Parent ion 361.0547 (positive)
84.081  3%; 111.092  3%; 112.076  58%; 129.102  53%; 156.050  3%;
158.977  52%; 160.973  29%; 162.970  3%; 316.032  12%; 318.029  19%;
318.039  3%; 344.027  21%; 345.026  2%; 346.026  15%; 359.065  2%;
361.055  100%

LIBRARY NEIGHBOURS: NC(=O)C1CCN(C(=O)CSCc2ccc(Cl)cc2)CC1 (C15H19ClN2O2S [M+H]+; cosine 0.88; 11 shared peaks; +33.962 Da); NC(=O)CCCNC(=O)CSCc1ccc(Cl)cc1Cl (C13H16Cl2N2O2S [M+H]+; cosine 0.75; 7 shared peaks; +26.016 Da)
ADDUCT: [M+H]+
NEUTRAL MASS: 360.0466
CANDIDATE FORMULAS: C7H17F4N4O2PS2 (+2.1 ppm), C15H18Cl2N2O2S (+2.3 ppm), C17H16Cl2F2O2 (-5.9 ppm); 161 CHNOPSFCl formulas within 10 ppm
FORMULA: C15H18Cl2N2O2S
FRAGMENTS: 158.977 C7H5Cl2+, 129.102 C6H13N2O+, 112.076 C6H10NO+
SMILES: NC(=O)C1CCN(C(=O)CSCc2ccc(Cl)c(Cl)c2)CC1
NAME: 1-(2-{[(3,4-dichlorophenyl)methyl]sulfanyl}acetyl)piperidine-4-carboxamide
INSTRUMENT: Bruker timsTOF Pro 2
COLLISION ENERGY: 20 eV
CCS: 172.4
